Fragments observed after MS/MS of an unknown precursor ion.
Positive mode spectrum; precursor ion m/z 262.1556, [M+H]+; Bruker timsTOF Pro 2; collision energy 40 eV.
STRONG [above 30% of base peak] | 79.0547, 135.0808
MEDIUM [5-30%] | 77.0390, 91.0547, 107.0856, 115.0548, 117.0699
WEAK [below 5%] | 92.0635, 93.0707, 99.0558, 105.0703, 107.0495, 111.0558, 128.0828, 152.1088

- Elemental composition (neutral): C14H19N3O2
- What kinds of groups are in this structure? amide
- What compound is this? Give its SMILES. Cc1noc(CCNC(=O)C2C3C4CCC(C4)C23)n1
